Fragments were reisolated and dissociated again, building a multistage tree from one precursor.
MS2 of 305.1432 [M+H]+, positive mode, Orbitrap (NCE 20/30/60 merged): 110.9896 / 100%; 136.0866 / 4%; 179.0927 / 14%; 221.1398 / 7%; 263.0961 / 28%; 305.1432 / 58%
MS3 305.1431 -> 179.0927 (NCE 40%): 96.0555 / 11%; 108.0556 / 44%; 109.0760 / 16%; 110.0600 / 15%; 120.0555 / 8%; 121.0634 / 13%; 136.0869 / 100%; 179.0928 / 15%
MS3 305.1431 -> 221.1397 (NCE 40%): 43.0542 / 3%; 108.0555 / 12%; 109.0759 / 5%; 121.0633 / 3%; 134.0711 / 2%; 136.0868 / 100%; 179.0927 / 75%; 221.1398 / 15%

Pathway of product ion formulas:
C15H21N4OS+ -(C7H10S)-> C8H11N4O+
C15H21N4OS+ -(C4H4S)-> C11H17N4O+
Q: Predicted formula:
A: C15H20N4OS
Q: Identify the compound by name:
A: 4-[4-(PROPAN-2-YL)-4H-1,2,4-TRIAZOL-3-YL]-1-(THIOPHENE-2-CARBONYL)PIPERIDINE
Q: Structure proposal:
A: CC(C)n1cnnc1C1CCN(C(=O)c2cccs2)CC1
